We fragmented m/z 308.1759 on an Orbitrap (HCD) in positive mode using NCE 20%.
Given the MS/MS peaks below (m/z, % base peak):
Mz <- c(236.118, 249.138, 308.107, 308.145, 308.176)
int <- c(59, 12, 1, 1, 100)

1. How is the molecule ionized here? [M+H]+
2. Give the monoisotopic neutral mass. 307.1685
3. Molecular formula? C19H21N3O
4. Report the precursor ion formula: C19H22N3O+
5. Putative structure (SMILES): Cc1ccc2nc(NC(C)(C)CO)nc(-c3ccccc3)c2c1
